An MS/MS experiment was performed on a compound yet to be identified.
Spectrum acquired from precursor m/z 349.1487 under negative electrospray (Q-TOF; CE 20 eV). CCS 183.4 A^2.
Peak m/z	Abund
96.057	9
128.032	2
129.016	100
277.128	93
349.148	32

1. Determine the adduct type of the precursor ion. [M-H]-
2. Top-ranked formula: C17H20F2N4O2
3. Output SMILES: CCc1nc2n(n1)CCCC2NC(=O)C(C)Oc1ccc(F)c(F)c1
4. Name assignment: 2-(3,4-difluorophenoxy)-N-{2-ethyl-5H,6H,7H,8H-[1,2,4]triazolo[1,5-a]pyridin-8-yl}propanamide
